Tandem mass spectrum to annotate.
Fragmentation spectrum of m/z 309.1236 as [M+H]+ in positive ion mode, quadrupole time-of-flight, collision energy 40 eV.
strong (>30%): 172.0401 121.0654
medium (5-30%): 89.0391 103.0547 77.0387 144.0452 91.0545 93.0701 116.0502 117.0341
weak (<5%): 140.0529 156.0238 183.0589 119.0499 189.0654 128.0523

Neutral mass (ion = [M+H]+): 309.1236 - 1.0073 = 308.1163 Da.
Candidates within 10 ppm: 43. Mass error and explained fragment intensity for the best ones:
C18H16N2O3 +0.8 ppm, 98%
C15H17FN2O4 -3.0 ppm, 98%
C12H17N6O2P +4.1 ppm, 98%
C11H13FN8O2 +5.8 ppm, 98%
Result: C18H16N2O3 (+0.8 ppm, RDBE 12). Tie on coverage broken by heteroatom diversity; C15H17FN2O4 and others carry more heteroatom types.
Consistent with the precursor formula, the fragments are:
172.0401 C10H6NO2+, loss of C8H11NO
144.0452 C9H6NO+, loss of C9H11NO2
121.0654 C8H9O+, loss of C10H8N2O2
103.0547 C8H7+, loss of C10H10N2O3
91.0545 C7H7+, loss of C11H10N2O3; benzyl/tropylium
89.0391 C7H5+, loss of C11H12N2O3
77.0387 C6H5+, loss of C12H12N2O3; phenyl
Suggested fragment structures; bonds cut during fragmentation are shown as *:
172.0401 *C(=O)c1ccc(-c2cnco2)cc1
144.0452 *c1ccc(-c2cnco2)cc1
121.0654 *CCc1ccc(O)cc1
103.0547 *CCc1ccc(*)cc1
Record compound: N-[2-(4-hydroxyphenyl)ethyl]-4-(1,3-oxazol-5-yl)benzamide [C18H16N2O3] O=C(NCCc1ccc(O)cc1)c1ccc(-c2cnco2)cc1
